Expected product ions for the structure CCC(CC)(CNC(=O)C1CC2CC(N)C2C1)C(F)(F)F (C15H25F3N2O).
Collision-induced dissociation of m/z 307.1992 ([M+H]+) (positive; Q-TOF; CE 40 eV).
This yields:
  113.0771 (rel. 1.00) = C7H10F+
  93.0705 (rel. 0.79)
  91.0544 (rel. 0.64) = C7H7+
  95.0856 (rel. 0.62) = C7H11+
  128.0865 (rel. 0.43) = C7H11FN+
  272.1639 (rel. 0.32) = C15H21F3N+
  208.0948 (rel. 0.27) = C9H13F3NO+
  77.0393 (rel. 0.21)
  134.0987 (rel. 0.21)
  91.0636 (rel. 0.09)
  161.0783 (rel. 0.04) = C8H11F2O+
